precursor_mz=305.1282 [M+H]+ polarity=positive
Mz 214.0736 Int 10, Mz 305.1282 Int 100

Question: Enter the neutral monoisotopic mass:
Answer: 304.1212
Question: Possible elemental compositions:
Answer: C9H14F2N8O2 (+0.5 ppm), C19H16N2O2 (-0.8 ppm), C11H18ClFN6O (-1.8 ppm), C12H16N8S (-3.1 ppm), C16H17FN2O3 (-4.6 ppm); 22 CHNOPSFCl formulas within 5 ppm
Question: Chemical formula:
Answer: C19H16N2O2
Question: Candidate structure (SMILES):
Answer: O=C(Nc1cccnc1)c1ccc(OCc2ccccc2)cc1
Question: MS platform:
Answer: Orbitrap ID-X
Question: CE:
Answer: 20% (normalized)
